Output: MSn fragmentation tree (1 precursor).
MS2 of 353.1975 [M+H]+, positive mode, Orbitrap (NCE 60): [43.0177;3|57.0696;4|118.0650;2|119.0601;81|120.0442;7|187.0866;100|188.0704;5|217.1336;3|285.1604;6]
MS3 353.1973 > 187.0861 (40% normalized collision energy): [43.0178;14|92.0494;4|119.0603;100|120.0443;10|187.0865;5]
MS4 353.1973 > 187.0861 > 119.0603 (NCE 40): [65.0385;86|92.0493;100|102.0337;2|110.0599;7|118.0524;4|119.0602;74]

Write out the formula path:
C20H25N4O2+ -(C9H14N2O)-> C11H11N2O+
{"formula": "C20H24N4O2", "smiles": "c1cc(-c2nc(Cn3cccn3)c(C)o2)ccc1NC(=O)CC(C)(C)C", "name": "3,3-DIMETHYL-N-(4-{5-METHYL-4-[(1H-PYRAZOL-1-YL)METHYL]-1,3-OXAZOL-2-YL}PHENYL)BUTANAMIDE"}
